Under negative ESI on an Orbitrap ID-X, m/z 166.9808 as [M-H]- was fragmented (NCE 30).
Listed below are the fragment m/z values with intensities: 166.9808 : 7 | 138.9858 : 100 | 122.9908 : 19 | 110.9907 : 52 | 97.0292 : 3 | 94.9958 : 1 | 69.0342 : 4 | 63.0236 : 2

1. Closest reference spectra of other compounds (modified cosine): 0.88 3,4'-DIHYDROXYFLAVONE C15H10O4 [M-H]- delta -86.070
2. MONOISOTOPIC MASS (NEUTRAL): 167.9881
3. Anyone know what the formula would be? C7H4O3S
4. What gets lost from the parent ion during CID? CO (carbon monoxide) to 138.9858
5. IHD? 6
6. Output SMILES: O=c1oc2cc(O)ccc2s1
7. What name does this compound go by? Tioxolone
